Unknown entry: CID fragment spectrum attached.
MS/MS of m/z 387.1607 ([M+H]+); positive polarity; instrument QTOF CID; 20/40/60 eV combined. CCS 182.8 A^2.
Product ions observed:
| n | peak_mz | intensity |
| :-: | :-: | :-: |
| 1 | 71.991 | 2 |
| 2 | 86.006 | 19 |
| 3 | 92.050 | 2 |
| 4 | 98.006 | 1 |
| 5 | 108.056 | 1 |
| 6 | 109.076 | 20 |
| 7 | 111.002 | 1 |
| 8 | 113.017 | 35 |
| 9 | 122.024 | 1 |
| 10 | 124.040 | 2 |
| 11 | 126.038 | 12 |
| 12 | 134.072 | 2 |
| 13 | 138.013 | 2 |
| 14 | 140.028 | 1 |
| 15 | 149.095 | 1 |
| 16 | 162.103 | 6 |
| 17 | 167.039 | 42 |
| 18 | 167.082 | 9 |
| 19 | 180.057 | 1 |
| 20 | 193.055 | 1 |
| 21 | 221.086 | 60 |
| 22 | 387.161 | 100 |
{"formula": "C18H22N6O2S", "smiles": "Cc1cn2nc(N3CCC(Oc4ccc(C(=O)N(C)C)cn4)CC3)sc2n1"}
